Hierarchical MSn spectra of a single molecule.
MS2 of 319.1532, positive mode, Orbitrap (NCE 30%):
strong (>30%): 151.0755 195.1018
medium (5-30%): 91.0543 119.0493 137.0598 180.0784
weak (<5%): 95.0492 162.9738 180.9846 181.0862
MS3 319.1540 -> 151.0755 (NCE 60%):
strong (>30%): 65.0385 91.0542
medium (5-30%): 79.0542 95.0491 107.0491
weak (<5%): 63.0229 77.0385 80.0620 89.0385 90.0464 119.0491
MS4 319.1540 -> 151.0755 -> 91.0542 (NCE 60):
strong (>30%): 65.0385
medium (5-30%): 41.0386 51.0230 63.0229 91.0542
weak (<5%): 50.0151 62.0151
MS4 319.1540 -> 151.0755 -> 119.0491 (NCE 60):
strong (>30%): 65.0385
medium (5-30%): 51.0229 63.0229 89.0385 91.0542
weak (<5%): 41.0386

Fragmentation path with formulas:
C18H23O5+ -(C9H12O3)-> C9H11O2+ -(C2H4O2)-> C7H7+
C18H23O5+ -(C9H12O3)-> C9H11O2+ -(CH4O)-> C8H7O+
Fragmented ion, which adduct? [M+H]+. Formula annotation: C18H22O5. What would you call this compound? Erianin. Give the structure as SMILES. COc1ccc(CCc2cc(OC)c(OC)c(OC)c2)cc1O.
